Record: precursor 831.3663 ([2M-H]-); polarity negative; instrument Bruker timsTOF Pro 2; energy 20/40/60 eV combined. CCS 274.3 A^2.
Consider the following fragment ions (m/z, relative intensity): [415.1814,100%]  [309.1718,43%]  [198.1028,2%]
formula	C21H28N4O3S
